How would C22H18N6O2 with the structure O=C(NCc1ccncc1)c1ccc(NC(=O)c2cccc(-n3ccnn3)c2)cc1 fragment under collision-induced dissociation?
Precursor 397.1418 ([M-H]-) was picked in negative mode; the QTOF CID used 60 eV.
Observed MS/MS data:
116.051 999
92.051 601
118.030 535
115.043 290
195.071 205
133.039 111
105.046 104
78.036 86
234.075 68
233.073 52
90.036 49
115.040 49
252.080 49
235.086 44
103.044 38
134.050 33
Ion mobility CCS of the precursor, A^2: 211.1
